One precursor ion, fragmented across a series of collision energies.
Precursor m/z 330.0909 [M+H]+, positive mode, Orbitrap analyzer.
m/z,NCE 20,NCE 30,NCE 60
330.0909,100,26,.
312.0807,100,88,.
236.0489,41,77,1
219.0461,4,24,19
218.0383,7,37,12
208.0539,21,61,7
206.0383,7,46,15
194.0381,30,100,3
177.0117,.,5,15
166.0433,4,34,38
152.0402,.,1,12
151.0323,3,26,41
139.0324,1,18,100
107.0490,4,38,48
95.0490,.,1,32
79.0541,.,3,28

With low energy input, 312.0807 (C16H14N3O2S+) is the prominent product ion; with high energy input, 139.0324 (C6H7N2S+) is.
Q: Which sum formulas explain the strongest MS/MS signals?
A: 312.0807 C16H14N3O2S+, 236.0489 C10H10N3O2S+, 218.0383 C10H8N3OS+, 208.0539 C9H10N3OS+, 206.0383 C9H8N3OS+, 194.0381 C8H8N3OS+, 177.0117 C8H5N2OS+, 166.0433 C7H8N3S+
Q: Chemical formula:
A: C16H15N3O3S
Q: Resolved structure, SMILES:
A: Cc1nc2scc(C)n2c(=O)c1NC(=O)COc1ccccc1
